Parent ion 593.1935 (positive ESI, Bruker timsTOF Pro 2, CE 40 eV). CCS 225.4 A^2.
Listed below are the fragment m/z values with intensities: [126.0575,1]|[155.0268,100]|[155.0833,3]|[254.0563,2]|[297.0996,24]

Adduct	[2M+H]+
Formula	C14H17ClN2O3
Rdbe	7
Smiles	COc1ccc(CNC(=O)C2CC(=O)N(C)C2)cc1Cl
